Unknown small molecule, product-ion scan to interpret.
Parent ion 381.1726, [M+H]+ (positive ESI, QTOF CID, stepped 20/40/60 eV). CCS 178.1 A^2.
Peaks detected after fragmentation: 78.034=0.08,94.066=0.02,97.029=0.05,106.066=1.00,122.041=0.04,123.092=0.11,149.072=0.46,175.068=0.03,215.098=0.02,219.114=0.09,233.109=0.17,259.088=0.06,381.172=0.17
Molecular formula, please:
C21H21FN4O2
Substructures:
amide, benzene ring, pyridine, pyrazole, aryl fluoride
Deduced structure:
CC(NC(=O)C1CCOC1c1cnn(-c2ccccc2F)c1)c1ccccn1
